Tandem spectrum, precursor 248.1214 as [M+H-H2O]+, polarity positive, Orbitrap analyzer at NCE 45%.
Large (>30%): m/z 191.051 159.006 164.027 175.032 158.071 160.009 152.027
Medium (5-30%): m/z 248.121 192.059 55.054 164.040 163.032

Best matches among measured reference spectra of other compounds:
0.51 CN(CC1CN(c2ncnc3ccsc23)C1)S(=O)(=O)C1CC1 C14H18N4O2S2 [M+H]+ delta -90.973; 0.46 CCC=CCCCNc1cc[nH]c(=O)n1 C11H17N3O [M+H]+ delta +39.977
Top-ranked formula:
C13H19N3OS
Precursor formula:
C13H18N3S+
Parent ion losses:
C4H8 (butene) to 192.059
Propose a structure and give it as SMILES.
CC(C)(C)CC(O)CNc1ncnc2ccsc12
